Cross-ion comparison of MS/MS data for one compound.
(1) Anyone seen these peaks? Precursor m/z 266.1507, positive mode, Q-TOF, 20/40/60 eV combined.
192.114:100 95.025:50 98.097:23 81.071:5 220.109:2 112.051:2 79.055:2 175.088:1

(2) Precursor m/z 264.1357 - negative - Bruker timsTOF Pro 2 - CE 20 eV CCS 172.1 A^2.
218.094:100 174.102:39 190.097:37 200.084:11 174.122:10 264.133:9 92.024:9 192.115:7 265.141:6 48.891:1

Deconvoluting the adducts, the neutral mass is 265.1434 from 266.1507 as [M+H]+; 265.1430 from 264.1357 as [M-H]-.
Formula	C13H19N3O3
Fragments	from the [M-H]- precursor, 218.094 C11H12N3O2-; 200.084 C11H10N3O-; 190.097 C10H12N3O-; 174.102 C10H12N3-; 92.024 C4H2N3-
Smiles	C(=O)(OCC)C1(NC(=O)c2cc[nH]n2)CCCCC1
Name	ethyl 1-(1H-pyrazole-3-amido)cyclohexane-1-carboxylate
